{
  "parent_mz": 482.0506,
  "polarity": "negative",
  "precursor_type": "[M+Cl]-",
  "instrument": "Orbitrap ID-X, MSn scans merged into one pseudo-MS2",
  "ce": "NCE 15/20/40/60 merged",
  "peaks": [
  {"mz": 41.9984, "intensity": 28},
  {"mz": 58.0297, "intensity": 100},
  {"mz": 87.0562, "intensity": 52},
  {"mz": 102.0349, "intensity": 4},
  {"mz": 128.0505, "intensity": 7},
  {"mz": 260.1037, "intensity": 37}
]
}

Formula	C21H21NO6S2
Smiles	COc1ccc(-c2ccc(S(=O)(=O)N3CC(S(=O)(=O)Cc4ccco4)C3)cc2)cc1
